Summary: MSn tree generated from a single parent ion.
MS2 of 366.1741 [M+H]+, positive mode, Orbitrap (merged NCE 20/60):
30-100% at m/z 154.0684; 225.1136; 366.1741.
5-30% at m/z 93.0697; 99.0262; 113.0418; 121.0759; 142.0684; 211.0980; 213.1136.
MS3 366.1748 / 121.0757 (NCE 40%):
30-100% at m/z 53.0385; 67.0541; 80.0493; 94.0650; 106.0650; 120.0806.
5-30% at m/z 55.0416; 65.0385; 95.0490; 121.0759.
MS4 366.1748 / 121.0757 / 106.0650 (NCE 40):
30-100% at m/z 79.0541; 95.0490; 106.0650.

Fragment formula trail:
C20H24N5S+, minus C13H15N3S gives C7H9N2+, minus HN gives C7H8N+
Neutral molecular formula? C20H23N5S
Inferred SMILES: CC(C)(C)c1csc(CNc2nc(-c3cccnc3)nc3c2CCC3)n1
